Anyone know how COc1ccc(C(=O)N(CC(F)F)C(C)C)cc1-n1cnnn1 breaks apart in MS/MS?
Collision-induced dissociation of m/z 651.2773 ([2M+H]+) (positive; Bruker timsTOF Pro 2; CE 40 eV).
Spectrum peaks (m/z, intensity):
	256.089;1.00
	149.071;0.81
	326.143;0.43 [C14H18F2N5O2+]
Ion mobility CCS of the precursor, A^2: 239.7
